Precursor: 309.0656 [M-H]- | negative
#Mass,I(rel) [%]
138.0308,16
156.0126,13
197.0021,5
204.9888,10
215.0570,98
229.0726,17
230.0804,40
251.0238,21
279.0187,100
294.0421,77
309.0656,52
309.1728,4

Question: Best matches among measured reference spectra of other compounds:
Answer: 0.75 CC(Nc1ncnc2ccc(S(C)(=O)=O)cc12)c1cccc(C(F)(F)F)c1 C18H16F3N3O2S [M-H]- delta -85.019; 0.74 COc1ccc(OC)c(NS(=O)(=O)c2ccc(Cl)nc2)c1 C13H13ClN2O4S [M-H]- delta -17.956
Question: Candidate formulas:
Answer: C9H18ClF3N2O2S (-0.3 ppm), C6H17Cl2FN6O3 (+1.8 ppm), C11H18O8S (+2.1 ppm), C12H14N4O4S (-2.3 ppm); 34 CHNOPSFCl formulas within 5 ppm
Question: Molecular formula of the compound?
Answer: C12H14N4O4S
Question: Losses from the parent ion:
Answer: CH3 (a methyl radical) to 294.0421
Question: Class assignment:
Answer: Benzenesulfonamides
Question: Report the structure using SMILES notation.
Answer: COc1ncnc(NS(=O)(=O)c2ccc(N)cc2)c1OC
Question: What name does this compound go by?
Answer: Sulfadoxine
Question: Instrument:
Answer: Orbitrap ID-X
Question: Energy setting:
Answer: 30% (normalized)
